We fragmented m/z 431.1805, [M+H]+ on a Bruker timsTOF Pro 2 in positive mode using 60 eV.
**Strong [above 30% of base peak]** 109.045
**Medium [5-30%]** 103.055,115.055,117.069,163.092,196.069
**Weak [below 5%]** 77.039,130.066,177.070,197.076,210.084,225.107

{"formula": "C23H27FN2O3S", "fragments": "163.092 C11H12F+, 117.069 C9H9+, 115.055 C9H7+, 109.045 C7H6F+, 103.055 C8H7+", "diagnostic_ions": "109.045 = fluorobenzyl", "smiles": "CN(C)S(=O)(=O)c1cccc2c1CCN(C(=O)C1(c3cccc(F)c3)CCCC1)C2"}
